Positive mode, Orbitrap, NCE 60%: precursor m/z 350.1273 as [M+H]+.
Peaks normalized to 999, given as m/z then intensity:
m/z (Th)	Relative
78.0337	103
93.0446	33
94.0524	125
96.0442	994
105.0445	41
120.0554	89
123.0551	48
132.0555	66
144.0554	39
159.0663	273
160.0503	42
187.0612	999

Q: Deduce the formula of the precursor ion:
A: C15H20N5O3S+
Q: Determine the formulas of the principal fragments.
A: 187.0612 C9H7N4O+; 160.0503 C8H6N3O+; 159.0663 C8H7N4+; 144.0554 C8H6N3+; 96.0442 C5H6NO+; 78.0337 C5H4N+
Q: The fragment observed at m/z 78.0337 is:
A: C5H4N+
Q: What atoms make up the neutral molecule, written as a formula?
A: C15H19N5O3S
Q: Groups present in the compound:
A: amide; aniline nitrogen; pyridine; pyrazole
Q: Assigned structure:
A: CCN(C(=O)c1cnn(-c2ccccn2)c1N)C1CCS(=O)(=O)C1
